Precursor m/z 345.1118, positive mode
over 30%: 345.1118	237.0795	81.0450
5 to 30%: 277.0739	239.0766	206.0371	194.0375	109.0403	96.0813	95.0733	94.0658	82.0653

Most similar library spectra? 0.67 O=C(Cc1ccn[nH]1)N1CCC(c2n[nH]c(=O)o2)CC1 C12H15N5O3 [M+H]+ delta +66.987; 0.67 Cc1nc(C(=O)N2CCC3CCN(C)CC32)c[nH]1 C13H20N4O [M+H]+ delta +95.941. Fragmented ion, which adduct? [M+H]+. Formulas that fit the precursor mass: C17H17ClN4O2 (+1.5 ppm), C16H17N4O3P (+2.0 ppm), C19H17FO5 (-4.3 ppm), C10H16N8O4S (+8.7 ppm); 92 CHNOPSFCl formulas within 10 ppm. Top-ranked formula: C17H17ClN4O2. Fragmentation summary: 277.0739 C14H14ClN2O2+, 237.0795 C12H14ClN2O+, 206.0371 C11H9ClNO+, 109.0403 C5H5N2O+, 96.0813 C6H10N+, 94.0658 C6H8N+, 82.0653 C5H8N+, 81.0450 C4H5N2+. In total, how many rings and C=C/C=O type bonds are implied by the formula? 11. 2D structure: C(C(=O)N1CCC(c2nc3cc(Cl)ccc3o2)CC1)n1cccn1. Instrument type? Bruker timsTOF Pro 2. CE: 20/40/60 eV combined. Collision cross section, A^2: 175.1.
